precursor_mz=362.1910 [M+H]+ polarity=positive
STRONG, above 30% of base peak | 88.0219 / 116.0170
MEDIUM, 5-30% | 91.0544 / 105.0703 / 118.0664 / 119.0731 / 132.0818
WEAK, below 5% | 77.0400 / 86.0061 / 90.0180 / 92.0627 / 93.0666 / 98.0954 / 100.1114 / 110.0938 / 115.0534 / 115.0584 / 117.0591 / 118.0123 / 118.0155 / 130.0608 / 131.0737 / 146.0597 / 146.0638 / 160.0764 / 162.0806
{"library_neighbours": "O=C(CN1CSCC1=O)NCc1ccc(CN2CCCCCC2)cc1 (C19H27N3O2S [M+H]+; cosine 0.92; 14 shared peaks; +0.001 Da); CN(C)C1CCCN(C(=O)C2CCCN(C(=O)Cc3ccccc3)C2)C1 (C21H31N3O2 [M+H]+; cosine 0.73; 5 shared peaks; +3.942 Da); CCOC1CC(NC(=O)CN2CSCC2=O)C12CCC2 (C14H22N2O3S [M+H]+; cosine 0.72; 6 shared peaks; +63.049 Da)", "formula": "C19H27N3O2S", "fragments": "132.0818 C9H10N+; 119.0731 C8H9N+; 118.0664 C8H8N+; 116.0170 C4H6NOS+; 115.0534 C9H7+; 105.0703 C8H9+; 91.0544 C7H7+; 88.0219 C3H6NS+", "diagnostic_ions": "91.0544 = benzyl/tropylium", "groups": "amide, lactam, tertiary amine, thioether, benzene ring, piperidine", "smiles": "CC1CCN(Cc2ccc(CNC(=O)CN3CSCC3=O)cc2)CC1", "instrument": "Bruker timsTOF Pro 2", "collision_energy": "60 eV", "ccs": "182.5"}
